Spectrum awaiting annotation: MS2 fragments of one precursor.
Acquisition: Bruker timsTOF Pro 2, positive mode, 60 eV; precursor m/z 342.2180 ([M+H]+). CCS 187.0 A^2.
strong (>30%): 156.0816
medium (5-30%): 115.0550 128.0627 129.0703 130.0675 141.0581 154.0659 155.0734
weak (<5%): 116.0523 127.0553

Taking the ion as [M+H]+, the neutral mass is 342.2180 - 1.0073 = 341.2107 Da.
formula_candidates=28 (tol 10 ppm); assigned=C20H27N3O2; error=+1.2 ppm; rdbe=9
Here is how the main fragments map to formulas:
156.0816 C11H10N+, loss of C9H18N2O2
155.0734 C11H9N+, loss of C9H19N2O2
154.0659 C11H8N+, loss of C9H20N2O2
141.0581 C10H7N+, loss of C10H21N2O2
130.0675 C9H8N+, loss of C11H20N2O2
Which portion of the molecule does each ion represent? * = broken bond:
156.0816 *Cc1ccc2nc(C)ccc2c1
155.0734 *Cc1ccc2nc(C)ccc2c1
154.0659 *Cc1ccc2nc(C)ccc2c1
141.0581 *c1ccc2nc(C)ccc2c1
Conclusion: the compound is Cc1ccc2cc(CN3CCCC(O)(CC(=O)N(C)C)C3)ccc2n1, formula C20H27N3O2.
